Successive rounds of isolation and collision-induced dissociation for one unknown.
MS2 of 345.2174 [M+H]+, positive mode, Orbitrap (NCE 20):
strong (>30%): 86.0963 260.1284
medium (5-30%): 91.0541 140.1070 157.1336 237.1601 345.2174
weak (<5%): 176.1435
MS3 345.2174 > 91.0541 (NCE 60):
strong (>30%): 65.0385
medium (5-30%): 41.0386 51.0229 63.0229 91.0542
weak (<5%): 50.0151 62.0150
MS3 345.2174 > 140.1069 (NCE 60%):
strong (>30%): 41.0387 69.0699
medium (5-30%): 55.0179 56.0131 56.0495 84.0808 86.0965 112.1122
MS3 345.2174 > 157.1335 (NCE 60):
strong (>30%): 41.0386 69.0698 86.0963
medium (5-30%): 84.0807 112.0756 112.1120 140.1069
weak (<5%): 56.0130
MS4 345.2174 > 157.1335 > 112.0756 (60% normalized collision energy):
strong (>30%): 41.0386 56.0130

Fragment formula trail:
C20H29N2O3+ -(C13H22N2O3)-> C7H7+
C20H29N2O3+ -(C12H15NO2)-> C8H14NO+
C20H29N2O3+ -(C12H12O2)-> C8H17N2O+ -(C2H7N)-> C6H10NO+
Neutral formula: C20H28N2O3. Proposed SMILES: O=C(NCCC(=O)N1CCCCC1)C1CC(OCc2ccccc2)C1.
